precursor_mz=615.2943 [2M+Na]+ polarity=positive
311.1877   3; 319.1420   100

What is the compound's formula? C18H20N2O2. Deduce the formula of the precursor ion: C36H40N4NaO4+. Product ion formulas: 319.1420 C18H20N2NaO2+. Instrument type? Bruker timsTOF Pro 2. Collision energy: 20 eV. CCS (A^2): 243.6.
